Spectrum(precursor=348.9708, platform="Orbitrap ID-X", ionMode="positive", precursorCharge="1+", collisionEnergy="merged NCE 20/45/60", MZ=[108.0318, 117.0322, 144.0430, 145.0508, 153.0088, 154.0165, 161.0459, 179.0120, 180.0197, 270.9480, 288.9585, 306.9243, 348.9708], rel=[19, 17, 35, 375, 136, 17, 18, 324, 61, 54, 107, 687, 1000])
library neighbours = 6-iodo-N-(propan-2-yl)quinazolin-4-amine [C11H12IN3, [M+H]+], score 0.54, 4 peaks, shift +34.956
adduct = [M+H]+
formula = C10H10ClIN4
precursor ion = C10H11ClIN4+
smiles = CC(C)n1cc(-c2ccnc(Cl)n2)c(I)n1
